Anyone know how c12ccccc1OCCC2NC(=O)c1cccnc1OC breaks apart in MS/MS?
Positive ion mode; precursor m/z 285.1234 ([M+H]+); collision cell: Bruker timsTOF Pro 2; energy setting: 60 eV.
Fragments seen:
LARGE (>30%)	78.034, 93.045, 105.070, 136.040
MEDIUM (5-30%)	77.039, 79.054, 80.050, 103.030, 103.055, 106.029, 108.045, 121.040
Collision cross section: 168.2
